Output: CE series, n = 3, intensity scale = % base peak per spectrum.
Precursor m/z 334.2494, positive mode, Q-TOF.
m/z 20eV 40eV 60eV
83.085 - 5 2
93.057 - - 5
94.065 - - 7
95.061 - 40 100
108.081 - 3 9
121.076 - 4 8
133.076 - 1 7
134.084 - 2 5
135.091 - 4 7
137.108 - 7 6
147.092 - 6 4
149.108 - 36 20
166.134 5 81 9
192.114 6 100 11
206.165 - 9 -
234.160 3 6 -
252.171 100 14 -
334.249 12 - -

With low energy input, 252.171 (C13H22N3O2+) is the prominent product ion; with high energy input, 95.061 (C5H7N2+) is.
- Give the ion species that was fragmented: [M+H]+
- What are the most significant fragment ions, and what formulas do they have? 252.171 C13H22N3O2+, 192.114 C10H14N3O+, 166.134 C9H16N3+, 149.108 C9H13N2+, 95.061 C5H7N2+
- Identify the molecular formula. C19H31N3O2
- Give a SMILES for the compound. C1(Cc2cnn(C)c2)CCN(C(=O)C(CC)OC2CCCCC2)C1
